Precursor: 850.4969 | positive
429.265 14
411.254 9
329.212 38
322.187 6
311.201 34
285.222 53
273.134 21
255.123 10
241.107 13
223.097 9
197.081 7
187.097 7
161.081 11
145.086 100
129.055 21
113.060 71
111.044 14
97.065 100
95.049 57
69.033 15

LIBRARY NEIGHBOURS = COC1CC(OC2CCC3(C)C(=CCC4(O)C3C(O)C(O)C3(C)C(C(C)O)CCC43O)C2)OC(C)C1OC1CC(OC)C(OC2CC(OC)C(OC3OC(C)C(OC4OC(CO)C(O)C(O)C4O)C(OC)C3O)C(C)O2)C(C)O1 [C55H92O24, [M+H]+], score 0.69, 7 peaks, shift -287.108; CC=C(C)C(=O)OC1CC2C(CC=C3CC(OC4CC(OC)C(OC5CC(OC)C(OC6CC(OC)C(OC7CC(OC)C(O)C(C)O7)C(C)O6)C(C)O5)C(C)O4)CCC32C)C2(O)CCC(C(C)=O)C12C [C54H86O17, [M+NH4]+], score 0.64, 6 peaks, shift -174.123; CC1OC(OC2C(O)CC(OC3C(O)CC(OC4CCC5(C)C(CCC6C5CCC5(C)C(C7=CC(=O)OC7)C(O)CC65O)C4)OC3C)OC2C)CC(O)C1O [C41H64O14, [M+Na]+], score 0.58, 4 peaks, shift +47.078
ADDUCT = [M+NH4]+
FORMULA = C45H68O14
FRAGMENTS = 145.086 C7H13O3+; 113.060 C6H9O2+; 97.065 C6H9O+
NP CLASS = Terpenoids > Steroids > Pregnane steroids
NAME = Marsdenoside B
SMILES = CC=C(C)C(=O)OC1C2C3(C)CCC(OC4CC(OC)C(OC5OC(C)C(O)C(OC)C5O)C(C)O4)CC3CCC23OC32CCC(C(C)=O)C2(C)C1OC(=O)C(C)=CC
MAIN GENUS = Marsdenia
INSTRUMENT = Orbitrap ID-X
COLLISION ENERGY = NCE 15%
